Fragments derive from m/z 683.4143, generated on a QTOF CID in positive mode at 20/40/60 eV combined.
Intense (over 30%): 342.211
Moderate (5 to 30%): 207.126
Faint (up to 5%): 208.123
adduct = [2M+H]+
formula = C16H25F2N5O
smiles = C1(C)CN(C(=O)NC2CCc3nnc(C(C)C)n3C2)CCC1(F)F
